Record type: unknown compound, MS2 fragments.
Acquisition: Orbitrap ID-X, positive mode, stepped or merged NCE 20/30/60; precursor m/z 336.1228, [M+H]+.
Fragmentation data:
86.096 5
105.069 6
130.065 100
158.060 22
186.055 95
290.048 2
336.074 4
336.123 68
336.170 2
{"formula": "C20H17NO4", "smiles": "Cc1ccc(C(=O)COC(=O)c2cc(=O)[nH]c3ccc(C)cc23)cc1"}
